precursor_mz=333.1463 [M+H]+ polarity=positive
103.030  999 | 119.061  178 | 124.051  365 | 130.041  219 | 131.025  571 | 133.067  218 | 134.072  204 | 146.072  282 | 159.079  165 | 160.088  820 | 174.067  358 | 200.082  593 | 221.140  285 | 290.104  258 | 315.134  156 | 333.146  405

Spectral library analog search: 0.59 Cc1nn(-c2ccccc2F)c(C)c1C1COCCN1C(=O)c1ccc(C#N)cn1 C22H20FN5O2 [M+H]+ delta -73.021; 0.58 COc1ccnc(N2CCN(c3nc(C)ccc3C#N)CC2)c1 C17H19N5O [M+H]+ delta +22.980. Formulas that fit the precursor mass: C18H16N6O (+1.4 ppm), C14H21FN2O6 (+2.0 ppm), C9H25ClN6O3S (-2.1 ppm), C12H26FO7P (-3.0 ppm), C13H24F3O4P (+7.8 ppm); 58 CHNOPSFCl formulas within 10 ppm. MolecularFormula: C18H16N6O. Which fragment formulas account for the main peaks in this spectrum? 200.082 C11H10N3O+, 160.088 C9H10N3+, 103.030 C6H3N2+. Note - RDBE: 14. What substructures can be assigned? amide, nitrile, benzene ring, pyridine, piperazine, imidazole. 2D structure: N#Cc1ccc(C(=O)N2CCN(c3nc4ccccc4[nH]3)CC2)nc1. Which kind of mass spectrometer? Bruker timsTOF Pro 2. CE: 40 eV. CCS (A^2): 181.9.
